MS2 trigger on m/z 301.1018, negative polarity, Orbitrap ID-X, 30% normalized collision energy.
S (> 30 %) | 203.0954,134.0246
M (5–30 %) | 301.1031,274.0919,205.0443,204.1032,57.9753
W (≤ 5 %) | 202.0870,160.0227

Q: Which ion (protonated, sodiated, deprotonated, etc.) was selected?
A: [M-H]-
Q: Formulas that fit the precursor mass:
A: C14H12F2N6 (-0.2 ppm), C16H18N2O2S (+0.6 ppm), C24H14 (-1.6 ppm), C13H19FN2O3S (-3.2 ppm), C11H13F3N6O (-4.0 ppm); 24 CHNOPSFCl formulas within 5 ppm
Q: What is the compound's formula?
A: C16H18N2O2S
Q: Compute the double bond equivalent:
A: 9
Q: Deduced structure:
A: n1cscc1COc1cccc(NC(=O)C2CCCC2)c1
